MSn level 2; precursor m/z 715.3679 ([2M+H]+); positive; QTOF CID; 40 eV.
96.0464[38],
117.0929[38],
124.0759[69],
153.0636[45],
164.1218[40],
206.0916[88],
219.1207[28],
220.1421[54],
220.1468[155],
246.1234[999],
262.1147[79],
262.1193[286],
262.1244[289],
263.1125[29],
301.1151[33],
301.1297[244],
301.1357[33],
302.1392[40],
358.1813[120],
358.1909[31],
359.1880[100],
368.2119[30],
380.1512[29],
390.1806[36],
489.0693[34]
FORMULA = C18H23N5O3
FRAGMENTS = 301.1297 C15H17N4O3+, 262.1193 C13H16N3O3+, 246.1234 C13H16N3O2+
SMILES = Cc1ncc(CNC(=O)C2CC(=O)N(C3CC3)C2c2cnn(C)c2C)o1
